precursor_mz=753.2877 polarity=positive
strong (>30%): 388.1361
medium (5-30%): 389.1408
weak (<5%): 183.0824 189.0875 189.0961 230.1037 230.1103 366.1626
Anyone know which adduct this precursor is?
[2M+Na]+
Candidate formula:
C19H19N5O3
Best-matching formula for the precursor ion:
C38H38N10NaO6+
For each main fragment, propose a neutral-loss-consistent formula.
230.1037 C11H12N5O+
Name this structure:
2-(2,3-dihydro-1,4-benzodioxin-6-yl)-1-{7-methyl-[1,2,4]triazolo[1,5-a]pyrimidine-2-carbonyl}pyrrolidine
Annotation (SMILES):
Cc1ccnc2nc(C(=O)N3CCCC3c3ccc4c(c3)OCCO4)nn12
Instrument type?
Bruker timsTOF Pro 2
Which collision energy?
60 eV
CCS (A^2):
267.9
